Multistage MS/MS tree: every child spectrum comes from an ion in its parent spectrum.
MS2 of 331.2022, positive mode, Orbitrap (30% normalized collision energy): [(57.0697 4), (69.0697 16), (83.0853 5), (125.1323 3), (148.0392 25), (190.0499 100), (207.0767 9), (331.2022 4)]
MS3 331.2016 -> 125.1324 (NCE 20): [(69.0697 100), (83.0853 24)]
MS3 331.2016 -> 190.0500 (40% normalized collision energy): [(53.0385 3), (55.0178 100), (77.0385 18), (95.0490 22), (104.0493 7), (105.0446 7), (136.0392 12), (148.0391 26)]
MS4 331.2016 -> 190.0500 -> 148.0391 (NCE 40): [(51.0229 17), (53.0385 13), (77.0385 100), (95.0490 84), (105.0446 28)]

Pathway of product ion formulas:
C19H27N2O3+ -(C10H10N2O3)-> C9H17+
C19H27N2O3+ -(C9H19N)-> C10H8NO3+ -(C2H2O)-> C8H6NO2+
Question: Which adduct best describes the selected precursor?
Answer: [M+H]+
Question: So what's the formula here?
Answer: C19H26N2O3
Question: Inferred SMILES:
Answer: CC1CC(NC(=O)CCn2c(=O)oc3ccccc32)CC(C)(C)C1
